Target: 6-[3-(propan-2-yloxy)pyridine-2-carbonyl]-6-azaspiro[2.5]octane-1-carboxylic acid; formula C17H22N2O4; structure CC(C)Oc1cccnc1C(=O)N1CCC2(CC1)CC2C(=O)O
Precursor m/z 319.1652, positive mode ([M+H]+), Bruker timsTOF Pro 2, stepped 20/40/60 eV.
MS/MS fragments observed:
peak_mz = 94.029,259.108,122.024,319.166,277.119,151.051,301.155,138.092,121.065,139.051,158.061,93.070,146.060,77.039,91.055,164.071
intensity = 100,66,64,57,41,34,29,24,23,22,14,8,8,8,8,7
ann = C5H4NO+,C14H15N2O3+,C6H4NO2+,C17H23N2O4+,C14H17N2O4+,C7H7N2O2+,C17H21N2O3+,C8H12NO+,C8H9O+,-,C10H8NO+,C7H9+,C9H8NO+,C6H5+,C7H7+,C9H10NO2+
